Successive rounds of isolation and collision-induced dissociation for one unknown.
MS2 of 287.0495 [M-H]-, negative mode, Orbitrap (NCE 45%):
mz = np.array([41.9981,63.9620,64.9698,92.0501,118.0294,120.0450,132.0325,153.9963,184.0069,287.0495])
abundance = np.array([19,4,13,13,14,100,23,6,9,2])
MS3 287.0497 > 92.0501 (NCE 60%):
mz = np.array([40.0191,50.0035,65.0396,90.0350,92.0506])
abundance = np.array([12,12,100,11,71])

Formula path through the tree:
C14H11N2O3S- -(C8H5NO3S)-> C6H6N-
1. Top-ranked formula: C14H12N2O3S
2. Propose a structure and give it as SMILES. c1cccc(CN2C(=O)Nc3ccccc3S2(=O)=O)c1
